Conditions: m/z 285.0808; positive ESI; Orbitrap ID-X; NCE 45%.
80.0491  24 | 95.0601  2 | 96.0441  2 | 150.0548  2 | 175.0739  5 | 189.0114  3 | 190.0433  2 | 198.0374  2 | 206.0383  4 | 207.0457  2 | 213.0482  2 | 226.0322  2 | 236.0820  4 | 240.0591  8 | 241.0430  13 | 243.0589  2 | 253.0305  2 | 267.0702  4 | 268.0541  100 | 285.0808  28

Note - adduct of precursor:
[M+H]+
Possible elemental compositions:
C14H12N4OS (+1.2 ppm), C10H17FO6S (+1.9 ppm), C11H13FN4O2S (-2.8 ppm), C12H17N2O2PS (-4.6 ppm); 17 CHNOPSFCl formulas within 5 ppm
Which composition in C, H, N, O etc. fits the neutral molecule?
C14H12N4OS
Name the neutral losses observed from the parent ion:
H3N (ammonia) to 268.0541; H2O (water) to 267.0702
Class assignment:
Benzodiazines
2D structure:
Cc1ccc2[nH]c(N)nc(=O)c2c1Sc1ccncc1
Which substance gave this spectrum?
Nolatrexed
